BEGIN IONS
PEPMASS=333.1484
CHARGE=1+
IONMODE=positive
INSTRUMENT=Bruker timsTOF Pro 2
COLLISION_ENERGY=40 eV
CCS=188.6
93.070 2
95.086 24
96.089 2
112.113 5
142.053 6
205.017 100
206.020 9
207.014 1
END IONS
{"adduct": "[M+H]+", "formula": "C17H21ClN4O", "groups": "amide; primary amine; benzene ring; pyrazole; aryl chloride", "smiles": "NCC1CCC(NC(=O)c2ccn(-c3ccc(Cl)cc3)n2)CC1", "name": "1-(4-chlorophenyl)-N-[(1r,4r)-4-(aminomethyl)cyclohexyl]-1H-pyrazole-3-carboxamide"}
